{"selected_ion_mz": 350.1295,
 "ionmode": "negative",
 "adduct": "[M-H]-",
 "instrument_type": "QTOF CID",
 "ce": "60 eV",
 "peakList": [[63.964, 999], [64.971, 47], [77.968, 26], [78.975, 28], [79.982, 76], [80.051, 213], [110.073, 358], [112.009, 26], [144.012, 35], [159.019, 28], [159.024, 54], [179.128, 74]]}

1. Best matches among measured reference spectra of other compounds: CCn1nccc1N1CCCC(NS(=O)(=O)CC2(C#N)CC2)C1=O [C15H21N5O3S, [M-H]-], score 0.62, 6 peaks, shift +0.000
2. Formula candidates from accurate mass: C15H21N5O3S (+0.8 ppm), C12H19F6N3O2 (-3.9 ppm), C14H26ClN3O3S (-4.5 ppm), C16H22N3O4P (+5.6 ppm), C14H26Cl2F3NO (+6.9 ppm); 64 CHNOPSFCl formulas within 10 ppm
3. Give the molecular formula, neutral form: C15H21N5O3S
4. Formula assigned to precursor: C15H20N5O3S-
5. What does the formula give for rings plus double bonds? 8
6. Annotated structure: Cc1cc(N2CCCC(NS(=O)(=O)CC3(C#N)CC3)C2=O)n(C)n1
